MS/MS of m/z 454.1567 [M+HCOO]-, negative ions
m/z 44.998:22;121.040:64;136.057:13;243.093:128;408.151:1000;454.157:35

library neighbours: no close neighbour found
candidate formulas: C18H24FN5O3S (+0.3 ppm), C26H20FN3O (-1.3 ppm), C11H28ClN5O9 (+2.3 ppm), C23H21F2N3O2 (-4.1 ppm); 64 CHNOPSFCl formulas within 5 ppm
formula: C23H21F2N3O2
neutral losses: CH2O2 (formic acid from the adduct) to 408.151
groups: amide; benzene ring; pyridine; aryl fluoride
smiles: Cc1cc(CNC(=O)c2cncc(C(=O)NCc3ccc(F)c(C)c3)c2)ccc1F
instrument: Orbitrap ID-X, MSn scans merged into one pseudo-MS2
collision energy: stepped or merged NCE 15/20/40/60
